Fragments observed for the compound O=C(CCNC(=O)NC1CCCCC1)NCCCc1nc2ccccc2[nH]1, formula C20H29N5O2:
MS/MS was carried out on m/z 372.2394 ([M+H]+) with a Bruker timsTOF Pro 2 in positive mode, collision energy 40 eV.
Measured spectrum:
m/z | intensité | attribution
:-: | :-: | :-:
159.0925 | 100 | C10H11N2+
230.1295 | 63 | C13H16N3O+
273.1352 | 19 | C14H17N4O2+
176.1189 | 13 | C10H14N3+
212.1186 | 7 | C13H14N3+
247.1556 | 6 | C13H19N4O+
218.1291 | 5 | C12H16N3O+
